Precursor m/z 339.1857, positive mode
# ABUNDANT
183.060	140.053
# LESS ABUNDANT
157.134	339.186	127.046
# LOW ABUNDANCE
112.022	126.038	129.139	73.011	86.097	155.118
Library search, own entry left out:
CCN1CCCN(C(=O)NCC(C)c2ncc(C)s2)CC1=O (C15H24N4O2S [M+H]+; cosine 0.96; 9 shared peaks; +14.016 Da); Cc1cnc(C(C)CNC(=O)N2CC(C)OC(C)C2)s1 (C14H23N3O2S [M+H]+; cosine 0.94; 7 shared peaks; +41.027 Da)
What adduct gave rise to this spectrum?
[M+H]+
So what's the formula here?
C16H26N4O2S
For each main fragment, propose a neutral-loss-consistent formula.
183.060 C8H11N2OS+; 157.134 C8H17N2O+; 140.053 C7H10NS+; 127.046 C6H9NS+; 112.022 C5H6NS+
SMILES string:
CCCN1CCCN(C(=O)NCC(C)c2ncc(C)s2)CC1=O
Which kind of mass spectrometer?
Bruker timsTOF Pro 2
Energy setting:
20/40/60 eV combined
Collision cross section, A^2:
177.3
